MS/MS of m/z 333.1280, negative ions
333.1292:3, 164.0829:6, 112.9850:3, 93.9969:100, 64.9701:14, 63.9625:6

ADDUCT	[M-H]-
CANDIDATE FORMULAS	C17H22N2O3S (+0.5 ppm), C15H24F2N2S2 (+1.1 ppm), C12H25F2O6P (-1.2 ppm), C14H26ClF3OS (+2.3 ppm), C15H27O4PS (-4.5 ppm); 33 CHNOPSFCl formulas within 5 ppm
FORMULA	C17H22N2O3S
FRAGMENTS	93.9969 CH4NO2S-, 64.9701 HO2S-, 63.9625 O2S-
RDBE	8
GROUPS	amide; sulfonamide; benzene ring; piperidine
SMILES	CNS(=O)(=O)C1CCN(C(=O)c2ccc3c(c2)CCC=C3)CC1
INSTRUMENT	Orbitrap ID-X
COLLISION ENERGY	NCE 30
